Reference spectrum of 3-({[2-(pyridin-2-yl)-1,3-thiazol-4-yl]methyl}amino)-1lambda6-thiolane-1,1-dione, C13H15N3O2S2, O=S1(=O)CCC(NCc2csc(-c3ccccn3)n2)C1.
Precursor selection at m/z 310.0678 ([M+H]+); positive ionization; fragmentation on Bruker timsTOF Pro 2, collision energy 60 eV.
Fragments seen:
Strong, above 30% of base peak at m/z 105.0452	70.9958 [C3H3S+].
Medium, 5-30% at m/z 175.0330 [C9H7N2S+]	131.0605	78.0349 [C5H4N+].
Collision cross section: 163.3
